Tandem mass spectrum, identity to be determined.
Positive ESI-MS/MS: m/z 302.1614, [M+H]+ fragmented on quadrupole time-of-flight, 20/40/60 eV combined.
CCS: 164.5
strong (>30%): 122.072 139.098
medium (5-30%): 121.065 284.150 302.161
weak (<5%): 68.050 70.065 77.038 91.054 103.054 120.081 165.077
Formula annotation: C15H19N5O2
Give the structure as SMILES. O=C(NCc1cccc(CO)c1)NC1CCCn2ncnc21
What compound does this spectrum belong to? 1-{[3-(hydroxymethyl)phenyl]methyl}-3-{5H,6H,7H,8H-[1,2,4]triazolo[1,5-a]pyridin-8-yl}urea
